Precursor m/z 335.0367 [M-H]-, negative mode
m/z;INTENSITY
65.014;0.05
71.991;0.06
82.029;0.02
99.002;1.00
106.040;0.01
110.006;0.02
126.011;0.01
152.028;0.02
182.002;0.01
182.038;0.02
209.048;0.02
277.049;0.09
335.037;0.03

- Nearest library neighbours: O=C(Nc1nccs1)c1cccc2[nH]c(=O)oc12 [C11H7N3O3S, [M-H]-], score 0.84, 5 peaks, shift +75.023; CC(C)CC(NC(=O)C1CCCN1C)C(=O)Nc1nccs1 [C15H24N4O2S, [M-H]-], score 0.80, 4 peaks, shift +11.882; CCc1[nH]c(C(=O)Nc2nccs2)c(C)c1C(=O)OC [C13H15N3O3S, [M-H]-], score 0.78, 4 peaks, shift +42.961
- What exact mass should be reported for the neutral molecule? 336.0448
- Formula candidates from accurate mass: C19H9FO5 (+1.7 ppm), C14H13ClN4O2S (-2.4 ppm), C15H8N6O2S (+3.1 ppm); 59 CHNOPSFCl formulas within 5 ppm
- Neutral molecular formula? C14H13ClN4O2S
- Elemental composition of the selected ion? C14H12ClN4O2S-
- Neutral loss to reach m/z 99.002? C11H9ClN2O2
- What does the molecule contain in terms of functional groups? amide, urea, benzene ring, thiazole, aryl chloride
- Top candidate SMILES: O=C(CN1CCN(c2cccc(Cl)c2)C1=O)Nc1nccs1
- MS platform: Orbitrap ID-X
- Which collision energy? NCE 45
